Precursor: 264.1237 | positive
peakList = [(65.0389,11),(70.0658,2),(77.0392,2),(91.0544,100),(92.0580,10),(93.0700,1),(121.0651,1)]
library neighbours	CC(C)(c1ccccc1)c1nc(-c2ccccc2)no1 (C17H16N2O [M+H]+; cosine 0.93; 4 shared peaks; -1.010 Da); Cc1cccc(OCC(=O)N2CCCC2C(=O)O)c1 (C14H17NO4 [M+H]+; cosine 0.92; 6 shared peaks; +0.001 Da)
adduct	[M+H]+
formula	C14H17NO4
fragments	91.0544 C7H7+, 65.0389 C5H5+
groups	carboxylic acid, amide, methoxy, benzene ring
smiles	COc1ccccc1CC(=O)N(CC(=O)O)C1CC1
instrument	Bruker timsTOF Pro 2
collision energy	60 eV
ccs	155.6
